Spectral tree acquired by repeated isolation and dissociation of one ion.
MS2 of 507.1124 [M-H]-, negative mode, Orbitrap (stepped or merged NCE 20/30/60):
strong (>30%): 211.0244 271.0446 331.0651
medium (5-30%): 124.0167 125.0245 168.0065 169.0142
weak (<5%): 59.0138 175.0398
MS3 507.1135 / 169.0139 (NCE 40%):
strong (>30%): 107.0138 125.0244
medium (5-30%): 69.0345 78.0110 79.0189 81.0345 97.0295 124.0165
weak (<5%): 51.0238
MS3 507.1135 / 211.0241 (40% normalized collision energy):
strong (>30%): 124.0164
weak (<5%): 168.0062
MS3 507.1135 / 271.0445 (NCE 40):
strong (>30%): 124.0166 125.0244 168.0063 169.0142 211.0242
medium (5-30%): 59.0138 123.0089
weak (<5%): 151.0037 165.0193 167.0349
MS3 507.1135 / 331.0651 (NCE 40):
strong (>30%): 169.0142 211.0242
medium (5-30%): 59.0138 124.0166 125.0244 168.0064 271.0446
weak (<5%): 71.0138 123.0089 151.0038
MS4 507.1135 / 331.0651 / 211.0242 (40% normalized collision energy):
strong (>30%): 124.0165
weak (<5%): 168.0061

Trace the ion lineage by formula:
C23H23O13-, minus C16H18O8 gives C7H5O5-
C23H23O13-, minus C14H16O7 gives C9H7O6-
C23H23O13-, minus C12H12O5 gives C11H11O8-
C23H23O13-, minus C10H8O3 gives C13H15O10-, minus C4H8O4 gives C9H7O6-
FORMULA	C23H24O13
SMILES	O=C(OCC1OC(OC2CCC(=O)c3c(O)ccc(O)c32)C(O)C(O)C1O)c1cc(O)c(O)c(O)c1
